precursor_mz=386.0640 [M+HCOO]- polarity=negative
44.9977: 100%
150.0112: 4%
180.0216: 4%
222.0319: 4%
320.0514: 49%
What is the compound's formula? C16H17ClFNO2S. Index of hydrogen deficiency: 8. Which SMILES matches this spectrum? CC(O)(CNC(=O)Cc1c(F)cccc1Cl)Cc1ccsc1. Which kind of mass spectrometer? Orbitrap ID-X. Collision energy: stepped or merged NCE 15/20/60.
